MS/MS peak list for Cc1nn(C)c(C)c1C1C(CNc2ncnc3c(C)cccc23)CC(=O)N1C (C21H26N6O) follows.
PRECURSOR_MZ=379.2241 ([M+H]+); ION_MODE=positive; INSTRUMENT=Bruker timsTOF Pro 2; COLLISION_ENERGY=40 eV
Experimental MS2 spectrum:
82.066 2
110.060 25
149.108 6
157.064 6
160.087 4
161.108 3
172.087 100
189.103 5
208.145 19
220.145 4
